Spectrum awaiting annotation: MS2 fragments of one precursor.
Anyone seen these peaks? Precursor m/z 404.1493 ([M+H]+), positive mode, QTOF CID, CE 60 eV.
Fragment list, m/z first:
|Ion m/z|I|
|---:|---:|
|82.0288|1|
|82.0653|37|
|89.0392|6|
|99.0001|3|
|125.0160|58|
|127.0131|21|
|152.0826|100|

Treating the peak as [M+H]+ leaves a neutral of 404.1493 - 1.0073 = 403.1420 Da.
Mass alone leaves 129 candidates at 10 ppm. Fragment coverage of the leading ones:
C15H23F2N7S2 -1.0 ppm, 100%
C14H19F2N7O5 +1.1 ppm, 100%
C19H22ClN5O3 +2.2 ppm, 100%
C19H22ClN5O3 or C15H23F2N7S2? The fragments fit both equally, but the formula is C19H22ClN5O3 (+2.2 ppm, RDBE 11).
Candidate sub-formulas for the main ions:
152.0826 C7H10N3O+, loss of C12H13ClN2O2
125.0160 C7H6Cl+, loss of C12H17N5O3; chlorobenzyl
89.0392 C7H5+, loss of C12H18ClN5O3
82.0653 C5H8N+, loss of C14H15ClN4O3
Substructures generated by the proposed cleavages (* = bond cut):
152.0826 *Cn1nc2n(c1=O)CCCC2
125.0160 *Cc1ccc(Cl)cc1
89.0392 *Cc1ccc(*)cc1
Pretty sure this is n12c(nn(CC(=O)N3CCN(Cc4ccc(Cl)cc4)C(=O)C3)c1=O)CCCC2 - formula checks out as C19H22ClN5O3.
